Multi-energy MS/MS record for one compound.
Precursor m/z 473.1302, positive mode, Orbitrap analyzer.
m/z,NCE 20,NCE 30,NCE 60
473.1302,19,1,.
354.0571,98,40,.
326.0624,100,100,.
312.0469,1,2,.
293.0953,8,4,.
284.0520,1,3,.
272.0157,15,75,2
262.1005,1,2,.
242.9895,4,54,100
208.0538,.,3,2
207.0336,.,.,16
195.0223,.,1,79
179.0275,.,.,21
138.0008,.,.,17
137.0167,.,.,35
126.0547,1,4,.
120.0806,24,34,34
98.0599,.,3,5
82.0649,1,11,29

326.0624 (C13H16N3O3S2+) rules the low-energy spectrum, and 242.9895 (C8H7N2O3S2+) rules the high-energy one.
{"adduct": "[M+H]+", "formula": "C22H24N4O4S2", "smiles": "Cc1nc(-c2cc(S(=O)(=O)N3CCC(C(=O)N4CCc5ccccc54)CC3)c(C)s2)no1"}
